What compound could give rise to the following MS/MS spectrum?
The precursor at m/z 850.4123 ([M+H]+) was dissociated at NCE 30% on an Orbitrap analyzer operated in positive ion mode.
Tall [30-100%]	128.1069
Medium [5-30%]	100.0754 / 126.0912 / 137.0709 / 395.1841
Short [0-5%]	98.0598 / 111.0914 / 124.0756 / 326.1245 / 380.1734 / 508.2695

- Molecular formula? C42H51N13O7
- Name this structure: diABZI STING agonist-1
- Top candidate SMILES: CCn1nc(C)cc1C(=O)Nc1nc2cc(C(N)=O)cc(OC)c2n1CC=CCn1c(NC(=O)c2cc(C)nn2CC)nc2cc(C(N)=O)cc(OCCCN3CCOCC3)c21
